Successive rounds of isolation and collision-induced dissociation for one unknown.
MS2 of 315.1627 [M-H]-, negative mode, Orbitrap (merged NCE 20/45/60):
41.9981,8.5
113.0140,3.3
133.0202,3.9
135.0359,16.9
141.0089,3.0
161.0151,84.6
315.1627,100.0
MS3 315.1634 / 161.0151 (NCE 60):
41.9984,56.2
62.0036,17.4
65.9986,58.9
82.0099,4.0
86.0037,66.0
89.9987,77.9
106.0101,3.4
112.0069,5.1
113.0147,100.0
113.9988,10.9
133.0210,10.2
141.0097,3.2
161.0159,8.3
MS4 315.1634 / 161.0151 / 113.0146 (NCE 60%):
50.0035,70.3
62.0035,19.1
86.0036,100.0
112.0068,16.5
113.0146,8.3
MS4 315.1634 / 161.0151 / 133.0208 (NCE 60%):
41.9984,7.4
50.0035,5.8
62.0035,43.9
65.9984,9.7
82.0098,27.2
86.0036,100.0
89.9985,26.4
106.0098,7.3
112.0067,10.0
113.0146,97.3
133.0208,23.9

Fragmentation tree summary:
C17H20FN4O-, minus C9H18N2 gives C8H2FN2O-, minus CHFO gives C7HN2-
C17H20FN4O-, minus C9H18N2 gives C8H2FN2O-, minus CO gives C7H2FN2-
Suggest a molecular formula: C17H21FN4O. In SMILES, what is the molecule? N#Cc1cc(NC(=O)N2CCC(CN3CCCC3)C2)ccc1F.
